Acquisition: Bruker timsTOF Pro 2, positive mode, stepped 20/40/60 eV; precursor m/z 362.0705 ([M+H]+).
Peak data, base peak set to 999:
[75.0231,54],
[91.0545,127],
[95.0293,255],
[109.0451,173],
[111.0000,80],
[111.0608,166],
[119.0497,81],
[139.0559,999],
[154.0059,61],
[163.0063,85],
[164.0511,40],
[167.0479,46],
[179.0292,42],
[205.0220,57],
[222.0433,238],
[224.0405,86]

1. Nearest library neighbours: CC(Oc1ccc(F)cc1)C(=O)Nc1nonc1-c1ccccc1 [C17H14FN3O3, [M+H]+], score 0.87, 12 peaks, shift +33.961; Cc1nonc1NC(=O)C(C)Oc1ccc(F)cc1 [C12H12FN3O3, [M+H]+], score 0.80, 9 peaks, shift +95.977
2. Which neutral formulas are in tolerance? C8H15ClF2N7O3P (+0.5 ppm), C17H13ClFN3O3 (+0.8 ppm), C15H12FN5O3S (-3.5 ppm), C10H15F4N5OS2 (-6.1 ppm), C12H11ClF3N7O (-9.3 ppm); 123 CHNOPSFCl formulas within 10 ppm
3. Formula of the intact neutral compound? C17H13ClFN3O3
4. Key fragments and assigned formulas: 222.0433 C10H9ClN3O+; 139.0559 C8H8FO+; 95.0293 C6H4F+
5. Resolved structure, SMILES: CC(Oc1ccc(F)cc1)C(=O)Nc1nonc1-c1ccc(Cl)cc1
